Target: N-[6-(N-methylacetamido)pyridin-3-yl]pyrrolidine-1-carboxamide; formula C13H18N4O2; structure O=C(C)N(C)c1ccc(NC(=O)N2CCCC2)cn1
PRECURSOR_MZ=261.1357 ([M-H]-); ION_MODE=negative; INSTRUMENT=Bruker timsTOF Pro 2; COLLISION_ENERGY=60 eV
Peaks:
105.0326[13]
106.0410[19]
107.0483[11]
118.0399[6]
132.0564[2]
133.0274[17]
134.0359[100]
148.0521[4]
160.0155[13]
160.0871[24]
160.0922[3]
